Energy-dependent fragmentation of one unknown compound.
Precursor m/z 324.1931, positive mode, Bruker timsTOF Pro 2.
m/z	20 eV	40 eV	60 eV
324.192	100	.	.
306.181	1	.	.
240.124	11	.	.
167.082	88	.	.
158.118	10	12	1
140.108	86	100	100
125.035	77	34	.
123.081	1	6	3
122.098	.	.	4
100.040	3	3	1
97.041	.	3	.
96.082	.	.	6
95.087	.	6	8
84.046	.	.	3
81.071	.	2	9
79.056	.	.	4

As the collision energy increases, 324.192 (C16H26N3O4+) gives way to 140.108 (C8H14NO+) as the dominant ion.
{"adduct": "[M+H]+", "fragments": "167.082 C8H11N2O2+; 158.118 C8H16NO2+; 140.108 C8H14NO+; 125.035 C5H5N2O2+", "formula": "C16H25N3O4", "smiles": "CC(C)c1noc(CCC(=O)N2CCCCC2CCC(=O)O)n1", "name": "3-(1-{3-[3-(propan-2-yl)-1,2,4-oxadiazol-5-yl]propanoyl}piperidin-2-yl)propanoic acid"}
